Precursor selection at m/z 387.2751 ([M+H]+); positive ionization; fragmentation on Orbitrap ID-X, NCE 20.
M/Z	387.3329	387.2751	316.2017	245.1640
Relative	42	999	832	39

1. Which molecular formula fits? C22H34N4O2
2. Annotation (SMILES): CCN(CC)C(=O)c1cccc(NC(=O)CN2CCCC(N3CCCC3)C2)c1
